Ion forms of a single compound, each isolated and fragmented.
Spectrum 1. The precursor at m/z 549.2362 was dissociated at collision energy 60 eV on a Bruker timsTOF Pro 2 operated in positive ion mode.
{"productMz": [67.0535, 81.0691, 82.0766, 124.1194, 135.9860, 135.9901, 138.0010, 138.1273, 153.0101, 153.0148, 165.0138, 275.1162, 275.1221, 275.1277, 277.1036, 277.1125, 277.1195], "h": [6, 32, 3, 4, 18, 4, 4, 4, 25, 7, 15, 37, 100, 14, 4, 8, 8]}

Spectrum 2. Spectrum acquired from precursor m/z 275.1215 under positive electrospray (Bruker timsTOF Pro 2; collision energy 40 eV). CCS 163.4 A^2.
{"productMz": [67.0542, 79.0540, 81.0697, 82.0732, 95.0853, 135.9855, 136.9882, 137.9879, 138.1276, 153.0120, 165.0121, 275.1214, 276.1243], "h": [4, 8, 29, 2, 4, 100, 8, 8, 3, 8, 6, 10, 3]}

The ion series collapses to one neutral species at 274.1145 from 549.2362 as [2M+H]+; 274.1142 from 275.1215 as [M+H]+.
Formula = C15H18N2OS
Fragments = from the [M+H]+ precursor, 165.0121 C7H5N2OS+; 153.0120 C6H5N2OS+; 135.9855 C6H2NOS+; 81.0697 C6H9+; 79.0540 C6H7+
Smiles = N#Cc1ccsc1C(=O)N1CCC2(CCCCC2)C1
